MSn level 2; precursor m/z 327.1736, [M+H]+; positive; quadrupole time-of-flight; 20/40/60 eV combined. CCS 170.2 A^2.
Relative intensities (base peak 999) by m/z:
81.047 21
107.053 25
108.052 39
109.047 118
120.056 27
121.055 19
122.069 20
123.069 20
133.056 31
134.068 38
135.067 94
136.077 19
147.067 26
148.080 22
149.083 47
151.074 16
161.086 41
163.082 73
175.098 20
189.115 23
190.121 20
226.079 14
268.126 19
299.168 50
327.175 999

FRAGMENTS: 163.082 C10H10FN+, 109.047 C7H6F+
DIAGNOSTIC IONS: 109.047 = fluorobenzyl
FORMULA: C17H19FN6
GROUPS: aniline nitrogen, benzene ring, piperidine, pyrimidine, aryl fluoride
SMILES: Cn1nnc2c(N3CCCCC3Cc3ccccc3F)ncnc21
